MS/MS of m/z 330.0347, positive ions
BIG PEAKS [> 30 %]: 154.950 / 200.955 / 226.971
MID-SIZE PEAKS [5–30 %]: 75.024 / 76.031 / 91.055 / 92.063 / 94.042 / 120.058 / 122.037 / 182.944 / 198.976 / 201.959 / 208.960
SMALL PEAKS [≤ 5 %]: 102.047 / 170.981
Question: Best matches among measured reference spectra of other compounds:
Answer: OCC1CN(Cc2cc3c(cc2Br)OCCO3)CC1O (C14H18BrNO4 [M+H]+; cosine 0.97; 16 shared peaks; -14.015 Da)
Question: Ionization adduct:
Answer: [M+H]+
Question: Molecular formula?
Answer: C13H16BrNO4
Question: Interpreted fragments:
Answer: 226.971 C9H8BrO2+; 200.955 C7H6BrO2+; 182.944 C7H4BrO+; 154.950 C6H4Br+; 91.055 C7H7+
Question: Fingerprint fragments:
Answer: 91.055 = benzyl/tropylium
Question: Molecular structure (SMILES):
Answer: CN(CCC(=O)O)Cc1cc2c(cc1Br)OCCO2
Question: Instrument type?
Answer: Bruker timsTOF Pro 2
Question: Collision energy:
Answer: 60 eV
Question: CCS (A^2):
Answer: 161.7
